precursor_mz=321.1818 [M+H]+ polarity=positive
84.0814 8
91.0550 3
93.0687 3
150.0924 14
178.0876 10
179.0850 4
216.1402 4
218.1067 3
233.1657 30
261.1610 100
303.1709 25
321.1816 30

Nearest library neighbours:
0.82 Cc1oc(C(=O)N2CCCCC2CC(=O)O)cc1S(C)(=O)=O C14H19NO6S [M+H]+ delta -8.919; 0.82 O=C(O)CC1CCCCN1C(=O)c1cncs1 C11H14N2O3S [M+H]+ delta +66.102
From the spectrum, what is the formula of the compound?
C17H24N2O4
Diagnostic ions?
84.0814 = tetrahydropyridinium (piperidine type)
Unsaturation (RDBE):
7
Molecular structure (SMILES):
C(=O)(c1noc2c1CC(C)(C)CC2)N1CCCCC1CC(=O)O
Can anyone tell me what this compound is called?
2-[1-(5,5-dimethyl-4,5,6,7-tetrahydro-1,2-benzoxazole-3-carbonyl)piperidin-2-yl]acetic acid
MS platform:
Bruker timsTOF Pro 2
Energy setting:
20/40/60 eV combined
